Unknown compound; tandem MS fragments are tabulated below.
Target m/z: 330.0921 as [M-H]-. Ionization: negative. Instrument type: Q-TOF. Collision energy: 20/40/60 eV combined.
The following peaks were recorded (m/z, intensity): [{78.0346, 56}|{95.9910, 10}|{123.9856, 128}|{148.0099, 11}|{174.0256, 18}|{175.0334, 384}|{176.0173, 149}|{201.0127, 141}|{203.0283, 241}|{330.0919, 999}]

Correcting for [M-H]-, the parent compound comes out at 330.0921 + 1.0073 = 331.0994 Da.
formula_candidates=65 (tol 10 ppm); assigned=C16H17N3O3S; error=+0.9 ppm; rdbe=10
Peak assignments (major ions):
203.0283 C10H7N2OS-, loss of C6H9NO2
201.0127 C10H5N2OS-, loss of C6H11NO2
176.0173 C9H6NOS-, loss of C7H10N2O2
175.0334 C9H7N2S-, loss of C7H9NO3
123.9856 C5H2NOS-, loss of C11H14N2O2
78.0346 C5H4N-, loss of C11H12N2O3S
It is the C16H17N3O3S compound drawn as O=C(Nc1ccsc1C(=O)NC1CCCOC1)c1ccncc1.
Remember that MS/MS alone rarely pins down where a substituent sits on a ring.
